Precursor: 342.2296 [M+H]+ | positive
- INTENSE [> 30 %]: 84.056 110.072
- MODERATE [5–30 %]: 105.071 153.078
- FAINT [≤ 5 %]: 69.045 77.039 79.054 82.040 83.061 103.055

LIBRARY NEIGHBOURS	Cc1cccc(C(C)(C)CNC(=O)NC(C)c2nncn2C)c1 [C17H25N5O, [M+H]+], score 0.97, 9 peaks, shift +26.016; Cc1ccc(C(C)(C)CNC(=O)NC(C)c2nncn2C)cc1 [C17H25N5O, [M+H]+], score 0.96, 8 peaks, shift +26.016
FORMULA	C19H27N5O
FRAGMENTS	110.072 C5H8N3+; 105.071 C8H9+; 84.056 C3H6N3+
DIAGNOSTIC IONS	77.039 = phenyl
GROUPS	urea; benzene ring
SMILES	Cc1cccc(C2(CNC(=O)NC(C)c3nncn3C)CCCC2)c1
NAME	1-[1-(4-methyl-4H-1,2,4-triazol-3-yl)ethyl]-3-{[1-(3-methylphenyl)cyclopentyl]methyl}urea
INSTRUMENT	Bruker timsTOF Pro 2
COLLISION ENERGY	60 eV
CCS	179.5
